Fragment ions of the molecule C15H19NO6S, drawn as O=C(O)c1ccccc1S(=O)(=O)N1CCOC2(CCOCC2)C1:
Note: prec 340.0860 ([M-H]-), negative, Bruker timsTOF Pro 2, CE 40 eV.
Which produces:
tall at m/z 141.0015 [C6H5O2S-] 182.0279 [C8H8NO2S-].
medium at m/z 77.0402 [C6H5-] 93.0346 [C6H5O-] 118.0657 [C8H8N-] 156.9963 [C6H5O3S-] 220.0644 [C8H14NO4S-].
short at m/z 252.0701 [C12H14NO3S-].
